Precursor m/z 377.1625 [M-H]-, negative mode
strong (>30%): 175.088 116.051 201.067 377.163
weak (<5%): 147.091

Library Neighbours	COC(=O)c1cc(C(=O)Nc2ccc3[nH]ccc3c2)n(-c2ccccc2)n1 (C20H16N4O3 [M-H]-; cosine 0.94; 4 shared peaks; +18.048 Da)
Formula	C21H22N4O3
Rdbe	13
Smiles	COC(=O)c1cc(C(=O)NC(C)CNc2ccccc2)n(-c2ccccc2)n1
Instrument	Bruker timsTOF Pro 2
Collision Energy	20 eV
Ccs	195.7
